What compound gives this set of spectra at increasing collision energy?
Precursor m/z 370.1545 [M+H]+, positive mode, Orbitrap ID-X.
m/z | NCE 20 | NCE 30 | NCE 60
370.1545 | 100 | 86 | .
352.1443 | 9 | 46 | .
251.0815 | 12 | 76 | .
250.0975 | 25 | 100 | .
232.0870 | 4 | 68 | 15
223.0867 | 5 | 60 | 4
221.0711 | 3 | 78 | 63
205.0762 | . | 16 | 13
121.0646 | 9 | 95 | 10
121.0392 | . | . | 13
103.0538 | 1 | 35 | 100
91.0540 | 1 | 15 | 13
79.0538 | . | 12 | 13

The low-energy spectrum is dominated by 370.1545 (C23H20N3O2+), the high-energy spectrum by 103.0538 (C8H7+).
fragments	352.1443 C23H18N3O+; 251.0815 C15H11N2O2+; 250.0975 C15H12N3O+; 232.0870 C15H10N3+; 223.0867 C14H11N2O+; 221.0711 C14H9N2O+; 205.0762 C14H9N2+; 121.0646 C8H9O+
formula	C23H19N3O2
smiles	c1ccc(C2COC(c3cccc(C4=NC(c5ccccc5)CO4)n3)=N2)cc1
